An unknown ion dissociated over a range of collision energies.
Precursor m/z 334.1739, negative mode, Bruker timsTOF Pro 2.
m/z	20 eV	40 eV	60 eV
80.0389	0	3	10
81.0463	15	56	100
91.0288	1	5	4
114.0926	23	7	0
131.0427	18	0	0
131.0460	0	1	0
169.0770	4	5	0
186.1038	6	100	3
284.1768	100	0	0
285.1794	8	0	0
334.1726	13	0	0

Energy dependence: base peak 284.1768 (C17H22N3O-) at low CE -> 81.0463 (C4H5N2-) at high CE.
{"adduct": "[M-H]-", "fragments": "284.1768 C17H22N3O-, 186.1038 C11H12N3-, 131.0427 C5H5F2N2-, 114.0926 C6H12NO-, 81.0463 C4H5N2-", "formula": "C18H23F2N3O", "smiles": "CC(C)CCC(=O)NC(Cc1nccn1C(F)F)c1ccccc1", "name": "N-{2-[1-(difluoromethyl)-1H-imidazol-2-yl]-1-phenylethyl}-4-methylpentanamide"}
